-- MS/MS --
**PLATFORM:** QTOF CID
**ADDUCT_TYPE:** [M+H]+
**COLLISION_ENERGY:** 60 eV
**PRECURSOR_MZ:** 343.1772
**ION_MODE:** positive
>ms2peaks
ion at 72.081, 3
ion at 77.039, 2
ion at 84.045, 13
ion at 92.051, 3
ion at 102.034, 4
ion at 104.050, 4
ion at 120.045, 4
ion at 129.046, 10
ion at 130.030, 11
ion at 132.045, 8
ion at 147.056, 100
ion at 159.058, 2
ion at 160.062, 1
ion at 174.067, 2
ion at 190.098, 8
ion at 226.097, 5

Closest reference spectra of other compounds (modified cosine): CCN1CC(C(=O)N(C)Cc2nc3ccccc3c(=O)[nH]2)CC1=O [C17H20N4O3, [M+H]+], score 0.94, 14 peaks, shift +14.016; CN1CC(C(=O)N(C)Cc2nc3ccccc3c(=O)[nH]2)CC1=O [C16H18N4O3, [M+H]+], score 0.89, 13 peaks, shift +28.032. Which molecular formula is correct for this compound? C18H22N4O3. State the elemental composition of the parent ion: C18H23N4O3+. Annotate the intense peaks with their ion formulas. 147.056 C8H7N2O+, 130.030 C8H4NO+, 84.045 C4H6NO+. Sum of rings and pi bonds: 10. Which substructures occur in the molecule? amide, lactam, benzene ring, pyrimidine. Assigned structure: c12ccccc1nc(CN(C)C(=O)C1CC(=O)N(C(C)C)C1)[nH]c2=O.
